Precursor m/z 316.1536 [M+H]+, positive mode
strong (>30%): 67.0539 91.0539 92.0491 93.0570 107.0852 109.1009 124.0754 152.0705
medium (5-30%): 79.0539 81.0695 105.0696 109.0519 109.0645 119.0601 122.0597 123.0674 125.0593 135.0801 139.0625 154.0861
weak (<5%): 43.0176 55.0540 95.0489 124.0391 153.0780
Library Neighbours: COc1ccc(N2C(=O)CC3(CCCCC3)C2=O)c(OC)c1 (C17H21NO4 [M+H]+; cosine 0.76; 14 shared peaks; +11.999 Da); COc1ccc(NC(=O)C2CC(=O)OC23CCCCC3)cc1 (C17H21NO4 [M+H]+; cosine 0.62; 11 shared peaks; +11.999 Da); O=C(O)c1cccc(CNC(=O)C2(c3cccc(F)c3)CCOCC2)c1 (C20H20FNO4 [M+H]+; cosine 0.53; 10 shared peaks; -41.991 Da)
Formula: C18H21NO4
Precursor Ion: C18H22NO4+
Fragments: 152.0705 C8H10NO2+; 124.0754 C7H10NO+; 107.0852 C8H11+
Smiles: COc1ccc(N2C(=O)C3CC(C)=C(C)CC3C2=O)c(OC)c1
Instrument: Orbitrap ID-X
Collision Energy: NCE 60%
